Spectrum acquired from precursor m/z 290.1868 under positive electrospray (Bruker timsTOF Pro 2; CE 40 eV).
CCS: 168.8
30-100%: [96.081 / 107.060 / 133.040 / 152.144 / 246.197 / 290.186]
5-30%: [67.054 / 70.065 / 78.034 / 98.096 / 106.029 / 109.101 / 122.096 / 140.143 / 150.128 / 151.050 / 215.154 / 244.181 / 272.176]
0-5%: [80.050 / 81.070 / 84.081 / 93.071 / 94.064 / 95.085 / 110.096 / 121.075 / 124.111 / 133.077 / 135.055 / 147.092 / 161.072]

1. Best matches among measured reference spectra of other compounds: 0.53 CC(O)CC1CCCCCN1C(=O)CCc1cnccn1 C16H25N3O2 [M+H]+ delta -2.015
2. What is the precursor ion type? [M+H]+
3. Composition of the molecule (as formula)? C16H23N3O2
4. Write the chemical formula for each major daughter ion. 246.197 C15H24N3+; 215.154 C14H19N2+; 152.144 C10H18N+; 150.128 C10H16N+; 140.143 C9H18N+; 133.040 C7H5N2O+; 107.060 C6H7N2+; 96.081 C6H10N+
5. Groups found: carboxylic acid, tertiary amine, pyridine, piperidine, pyrrolidine
6. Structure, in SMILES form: CN1CCC(C2CCN(c3ncccc3C(=O)O)C2)CC1
